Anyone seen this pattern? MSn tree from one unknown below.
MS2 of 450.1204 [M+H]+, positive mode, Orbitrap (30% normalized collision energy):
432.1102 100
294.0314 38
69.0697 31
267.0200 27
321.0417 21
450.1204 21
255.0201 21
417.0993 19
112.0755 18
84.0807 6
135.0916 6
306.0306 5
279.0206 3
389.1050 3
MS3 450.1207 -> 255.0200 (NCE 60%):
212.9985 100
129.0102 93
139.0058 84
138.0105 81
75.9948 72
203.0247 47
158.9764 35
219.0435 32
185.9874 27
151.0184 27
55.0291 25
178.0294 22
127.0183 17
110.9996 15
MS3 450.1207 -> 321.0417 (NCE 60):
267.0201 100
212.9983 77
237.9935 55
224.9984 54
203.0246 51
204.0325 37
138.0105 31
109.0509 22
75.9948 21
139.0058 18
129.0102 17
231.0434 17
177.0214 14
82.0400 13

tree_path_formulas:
C19H22Cl2N7O2+ -(C9H13N3O2)-> C10H9Cl2N4+
C19H22Cl2N7O2+ -(C6H11NO2)-> C13H11Cl2N6+
- Best-fit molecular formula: C19H21Cl2N7O2
- In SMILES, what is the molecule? O=C(CCCCCn1cc(Nc2ncc(Cl)c(Nc3ccc(Cl)cc3)n2)cn1)NO
- Compound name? JAK/HDAC-IN-1
